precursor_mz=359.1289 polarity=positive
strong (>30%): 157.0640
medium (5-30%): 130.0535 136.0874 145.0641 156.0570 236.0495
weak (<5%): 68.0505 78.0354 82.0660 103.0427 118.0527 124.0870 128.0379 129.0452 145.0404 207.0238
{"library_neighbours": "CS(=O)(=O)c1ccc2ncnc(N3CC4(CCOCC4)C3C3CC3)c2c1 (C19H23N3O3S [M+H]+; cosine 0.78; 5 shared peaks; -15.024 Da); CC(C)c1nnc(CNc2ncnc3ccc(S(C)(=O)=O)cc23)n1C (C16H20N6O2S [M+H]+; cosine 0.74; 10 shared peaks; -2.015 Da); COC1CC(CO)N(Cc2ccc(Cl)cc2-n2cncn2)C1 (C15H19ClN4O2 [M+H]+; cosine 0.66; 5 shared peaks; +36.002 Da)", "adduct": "[M+H]+", "neutral_mass": "358.1212", "formula": "C16H18N6O2S", "fragments": "236.0495 C10H10N3O2S+, 207.0238 C9H7N2O2S+, 156.0570 C9H6N3+, 136.0874 C7H10N3+, 130.0535 C8H6N2+, 129.0452 C8H5N2+", "groups": "sulfone, benzene ring, pyrimidine", "smiles": "Cc1nnc(CNc2ncnc3ccc(S(C)(=O)=O)cc23)n1C1CC1", "instrument": "Bruker timsTOF Pro 2", "collision_energy": "60 eV", "ccs": "190.4"}
